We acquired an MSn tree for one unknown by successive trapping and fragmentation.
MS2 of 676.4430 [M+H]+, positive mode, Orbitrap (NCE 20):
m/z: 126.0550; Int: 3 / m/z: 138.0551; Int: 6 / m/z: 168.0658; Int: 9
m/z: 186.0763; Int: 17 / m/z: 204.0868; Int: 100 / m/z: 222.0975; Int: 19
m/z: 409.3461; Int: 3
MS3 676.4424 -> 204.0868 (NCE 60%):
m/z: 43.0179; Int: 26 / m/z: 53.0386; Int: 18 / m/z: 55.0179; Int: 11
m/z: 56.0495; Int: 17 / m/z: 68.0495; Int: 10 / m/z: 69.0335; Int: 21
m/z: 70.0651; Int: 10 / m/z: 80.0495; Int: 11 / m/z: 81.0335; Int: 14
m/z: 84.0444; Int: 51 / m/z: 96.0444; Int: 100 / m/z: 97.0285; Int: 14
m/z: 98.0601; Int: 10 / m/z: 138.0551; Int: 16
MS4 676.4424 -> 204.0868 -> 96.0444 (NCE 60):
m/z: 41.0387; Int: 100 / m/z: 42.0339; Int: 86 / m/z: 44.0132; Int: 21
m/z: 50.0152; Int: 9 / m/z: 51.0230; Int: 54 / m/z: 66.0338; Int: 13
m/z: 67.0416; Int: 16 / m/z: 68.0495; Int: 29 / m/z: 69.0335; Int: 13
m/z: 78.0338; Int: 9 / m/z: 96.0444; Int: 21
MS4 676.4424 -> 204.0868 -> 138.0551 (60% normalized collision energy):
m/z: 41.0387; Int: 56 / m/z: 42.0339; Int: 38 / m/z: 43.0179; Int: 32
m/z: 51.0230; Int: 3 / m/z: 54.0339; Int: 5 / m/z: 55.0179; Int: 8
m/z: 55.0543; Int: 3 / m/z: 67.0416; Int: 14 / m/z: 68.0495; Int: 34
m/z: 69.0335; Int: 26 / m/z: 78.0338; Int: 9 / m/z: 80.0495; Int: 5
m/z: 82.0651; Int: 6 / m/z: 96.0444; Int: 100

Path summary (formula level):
C38H62NO9+ -(C30H48O4)-> C8H14NO5+ -(C3H8O4)-> C5H6NO+
C38H62NO9+ -(C30H48O4)-> C8H14NO5+ -(CH6O3)-> C7H8NO2+
Q: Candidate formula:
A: C38H61NO9
Q: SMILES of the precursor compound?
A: CC(=O)NC1C(OC2CCC3(C)C(CCC4(C)C3CC=C3C5CC(C)(C)CCC5(C(=O)O)C(O)CC34C)C2(C)C)OC(CO)C(O)C1O
